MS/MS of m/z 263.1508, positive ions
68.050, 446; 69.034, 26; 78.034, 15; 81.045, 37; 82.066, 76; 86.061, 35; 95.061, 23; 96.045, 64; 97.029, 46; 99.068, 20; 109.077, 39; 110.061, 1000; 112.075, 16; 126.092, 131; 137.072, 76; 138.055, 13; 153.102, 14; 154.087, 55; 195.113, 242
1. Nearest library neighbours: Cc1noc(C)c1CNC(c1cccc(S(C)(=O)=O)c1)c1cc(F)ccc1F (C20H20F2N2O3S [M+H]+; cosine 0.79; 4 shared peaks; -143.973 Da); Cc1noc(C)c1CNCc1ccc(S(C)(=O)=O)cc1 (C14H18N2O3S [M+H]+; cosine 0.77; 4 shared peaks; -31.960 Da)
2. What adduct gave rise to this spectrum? [M+H]+
3. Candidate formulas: C13H18N4O2 (+2.1 ppm), C10H19FN4O3 (-2.3 ppm), C12H23ClN2O2 (-4.9 ppm), C8H19ClN8 (+5.4 ppm); 8 CHNOPSFCl formulas within 10 ppm
4. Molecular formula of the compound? C13H18N4O2
5. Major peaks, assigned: 195.113 C10H15N2O2+, 137.072 C7H9N2O+, 110.061 C6H8NO+, 82.066 C5H8N+, 68.050 C4H6N+
6. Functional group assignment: amide; pyrazole
7. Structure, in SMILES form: Cc1noc(C)c1CC(=O)NC(C)Cn1cccn1
8. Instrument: Bruker timsTOF Pro 2
9. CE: 40 eV
10. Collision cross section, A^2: 160.6
